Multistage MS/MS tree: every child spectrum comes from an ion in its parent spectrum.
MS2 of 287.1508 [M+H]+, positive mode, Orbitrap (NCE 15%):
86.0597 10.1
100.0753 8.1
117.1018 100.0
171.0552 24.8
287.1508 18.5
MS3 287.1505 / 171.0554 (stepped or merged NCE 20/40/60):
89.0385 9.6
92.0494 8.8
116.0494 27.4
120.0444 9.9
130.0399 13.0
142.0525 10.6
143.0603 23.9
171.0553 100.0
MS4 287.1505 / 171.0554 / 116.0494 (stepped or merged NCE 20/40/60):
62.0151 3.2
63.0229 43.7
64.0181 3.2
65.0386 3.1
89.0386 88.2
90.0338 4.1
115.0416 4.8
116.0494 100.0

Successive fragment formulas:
C15H19N4O2+, minus C5H12N2O gives C10H7N2O+, minus C2HNO gives C8H6N+
Composition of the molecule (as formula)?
C15H18N4O2
Enter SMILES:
CC(=O)NCCN(C)C(=O)c1ccccc1-c1ncc[nH]1
